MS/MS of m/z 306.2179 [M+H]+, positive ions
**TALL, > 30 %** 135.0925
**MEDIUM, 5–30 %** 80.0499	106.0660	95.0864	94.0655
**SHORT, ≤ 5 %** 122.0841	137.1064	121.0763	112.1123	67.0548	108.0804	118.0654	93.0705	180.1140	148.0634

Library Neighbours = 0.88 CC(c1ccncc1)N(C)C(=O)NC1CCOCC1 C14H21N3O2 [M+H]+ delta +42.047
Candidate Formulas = C17H27N3O2 (+1.0 ppm), C10H27N9S (-1.3 ppm), C14H28FN3O3 (-2.8 ppm), C12H28ClN7 (+3.8 ppm), C13H23N9 (+9.8 ppm); 9 CHNOPSFCl formulas within 10 ppm
Formula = C17H27N3O2
Smiles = C1(NC(=O)N(C)C(C)c2ccncc2)CC(C)(OC)C1(C)C
Instrument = Bruker timsTOF Pro 2
Collision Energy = 40 eV
Ccs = 182.2
